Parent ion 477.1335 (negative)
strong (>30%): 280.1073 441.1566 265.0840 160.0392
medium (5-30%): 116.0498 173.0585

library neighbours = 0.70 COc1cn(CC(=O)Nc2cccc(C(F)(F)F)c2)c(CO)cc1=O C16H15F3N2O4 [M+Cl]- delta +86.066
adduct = [M+Cl]-
formula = C25H22N4O4
smiles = COc1ccc(-n2c(C)nc3ccc(NC(=O)CNC(=O)c4ccccc4)cc3c2=O)cc1
instrument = Orbitrap ID-X
collision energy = NCE 20/60 merged
